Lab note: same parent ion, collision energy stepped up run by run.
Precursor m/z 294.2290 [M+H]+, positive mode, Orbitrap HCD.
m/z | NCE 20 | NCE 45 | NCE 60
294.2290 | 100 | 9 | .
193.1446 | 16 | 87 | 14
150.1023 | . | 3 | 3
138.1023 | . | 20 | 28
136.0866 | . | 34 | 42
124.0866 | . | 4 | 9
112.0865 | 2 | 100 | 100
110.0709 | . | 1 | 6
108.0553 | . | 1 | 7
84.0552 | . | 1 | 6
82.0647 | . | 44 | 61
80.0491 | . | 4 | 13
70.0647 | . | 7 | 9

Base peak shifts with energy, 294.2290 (C15H28N5O+) first, then 112.0865 (C5H10N3+) at the top of the ramp.
Q: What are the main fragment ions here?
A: 193.1446 C10H17N4+; 138.1023 C7H12N3+; 136.0866 C7H10N3+; 112.0865 C5H10N3+; 82.0647 C5H8N+; 80.0491 C5H6N+
Q: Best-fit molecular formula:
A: C15H27N5O
Q: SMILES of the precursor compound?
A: CCN(CC)C(=O)CN1CCN(c2nccn2CC)CC1
